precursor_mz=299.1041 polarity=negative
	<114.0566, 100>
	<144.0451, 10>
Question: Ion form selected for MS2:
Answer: [M-H]-
Question: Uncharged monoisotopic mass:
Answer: 300.1110
Question: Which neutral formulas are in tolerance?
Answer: C16H16N2O4 (+1.2 ppm), C17H12N6 (-3.2 ppm), C13H20ClF3O2 (+3.3 ppm), C11H25ClN2OS2 (+5.6 ppm), C14H13FN6O (-7.0 ppm); 42 CHNOPSFCl formulas within 10 ppm
Question: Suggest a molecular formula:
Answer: C16H16N2O4
Question: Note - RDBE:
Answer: 10
Question: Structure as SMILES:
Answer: O=C(O)C1CCCN1C(=O)Cc1cc(-c2ccccc2)on1
Question: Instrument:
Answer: Bruker timsTOF Pro 2
Question: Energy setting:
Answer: 40 eV
Question: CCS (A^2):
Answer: 175.8
